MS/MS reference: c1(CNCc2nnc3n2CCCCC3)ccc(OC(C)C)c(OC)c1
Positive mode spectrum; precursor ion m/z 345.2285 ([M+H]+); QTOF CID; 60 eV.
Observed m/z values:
large (>30%): 94.0414; 122.0366; 137.0603 | medium (5-30%): 83.0479; 96.0558; 138.1030 | small (<5%): 66.0459; 77.0385; 91.0546
Ion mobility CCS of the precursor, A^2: 178.8
